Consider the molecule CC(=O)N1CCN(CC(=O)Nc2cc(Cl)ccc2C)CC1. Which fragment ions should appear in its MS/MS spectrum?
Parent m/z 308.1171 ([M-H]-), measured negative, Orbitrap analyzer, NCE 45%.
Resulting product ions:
```text
58.0292 / 4 (C2H4NO-)
82.0292 / 30 (C4H4NO-)
140.0264 / 100
248.0951 / 6 (C13H15ClN3-)
266.1053 / 34 (C13H17ClN3O-)
308.1165 / 9 (C15H19ClN3O2-)
```
